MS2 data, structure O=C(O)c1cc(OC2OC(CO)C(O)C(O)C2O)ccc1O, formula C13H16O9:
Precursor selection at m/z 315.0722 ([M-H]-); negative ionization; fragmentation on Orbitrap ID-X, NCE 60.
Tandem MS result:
108.021 100 (C6H4O2-)
109.029 16 (C6H5O2-)
152.012 17 (C7H4O4-)
